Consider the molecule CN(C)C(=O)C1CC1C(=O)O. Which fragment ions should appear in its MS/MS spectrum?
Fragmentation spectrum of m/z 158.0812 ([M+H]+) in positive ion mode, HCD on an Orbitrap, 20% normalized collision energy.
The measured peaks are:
46.065[24][C2H8N+] 72.044[109][C3H6NO+] 80.024[330] 112.075[44][C6H10NO+] 113.023[37][C5H5O3+] 140.070[1000][C7H10NO2+] 158.081[28][C7H12NO3+]
